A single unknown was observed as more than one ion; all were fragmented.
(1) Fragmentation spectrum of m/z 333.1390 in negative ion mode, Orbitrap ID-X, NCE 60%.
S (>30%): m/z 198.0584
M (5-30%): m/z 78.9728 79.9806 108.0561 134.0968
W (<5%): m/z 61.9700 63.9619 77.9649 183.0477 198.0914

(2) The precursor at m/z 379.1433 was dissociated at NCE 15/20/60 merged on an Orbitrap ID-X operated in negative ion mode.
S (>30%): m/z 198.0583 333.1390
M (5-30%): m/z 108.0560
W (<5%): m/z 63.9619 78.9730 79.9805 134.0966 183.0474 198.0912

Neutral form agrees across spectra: 334.1463 from 333.1390 as [M-H]-, 334.1451 from 379.1433 as [M+HCOO]-.
Q: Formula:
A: C16H22N4O2S
Q: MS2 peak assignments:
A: from the [M+HCOO]- precursor, 198.0583 C9H12NO2S-; 108.0560 C5H6N3-
Q: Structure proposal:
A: C(CNc1ccc(C)nn1)NS(=O)(=O)c1cc(C)c(C)cc1C
